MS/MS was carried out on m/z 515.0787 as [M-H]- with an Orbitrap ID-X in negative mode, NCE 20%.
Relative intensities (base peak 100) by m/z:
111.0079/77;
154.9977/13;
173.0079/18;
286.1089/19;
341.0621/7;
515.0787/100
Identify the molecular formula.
C20H23BCl2N2O9
Which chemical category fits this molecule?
Benzoic acids and derivatives
Structure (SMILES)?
CC(C)CC(NC(=O)CNC(=O)c1cc(Cl)ccc1Cl)B1OC(=O)C(CC(=O)O)(CC(=O)O)O1
Known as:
Ixazomib
